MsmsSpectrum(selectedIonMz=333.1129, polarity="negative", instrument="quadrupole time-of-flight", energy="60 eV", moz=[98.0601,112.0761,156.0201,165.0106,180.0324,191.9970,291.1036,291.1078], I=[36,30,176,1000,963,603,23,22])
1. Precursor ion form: [M-H]-
2. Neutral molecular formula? C16H19ClN4O2
3. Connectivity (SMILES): n1(C)c(NC(=O)C2(C)CCN(C(C)=O)C2)nc2cccc(Cl)c21
4. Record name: 1-acetyl-N-(7-chloro-1-methyl-1H-1,3-benzodiazol-2-yl)-3-methylpyrrolidine-3-carboxamide
